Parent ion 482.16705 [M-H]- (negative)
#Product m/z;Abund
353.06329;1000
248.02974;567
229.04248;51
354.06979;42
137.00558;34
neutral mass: 483.1747
formula: C26H30ClN3O2S
groups: amide; alcohol; tertiary amine; benzene ring; piperazine; thiophene; aryl chloride
smiles: CCc1cc(C(c2ccc(Cl)cc2)N2CCN(CCO)CC2)c(NC(=O)c2ccccc2)s1
instrument: Orbitrap ID-X
collision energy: NCE 45%
